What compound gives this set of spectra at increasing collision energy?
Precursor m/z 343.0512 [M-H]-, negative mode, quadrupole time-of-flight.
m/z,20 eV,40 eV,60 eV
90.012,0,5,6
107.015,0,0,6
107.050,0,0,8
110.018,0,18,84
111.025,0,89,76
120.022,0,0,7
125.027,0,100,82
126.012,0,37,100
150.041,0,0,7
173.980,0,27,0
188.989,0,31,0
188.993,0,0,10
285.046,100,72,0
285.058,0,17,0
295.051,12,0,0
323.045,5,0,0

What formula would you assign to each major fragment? 295.051 C11H11N4O4S-; 285.046 C10H10FN4O3S-; 111.025 C6H4FO-
Formula: C12H13FN4O5S
Please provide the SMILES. Cn1nncc1CNS(=O)(=O)c1ccc(OCC(=O)O)c(F)c1
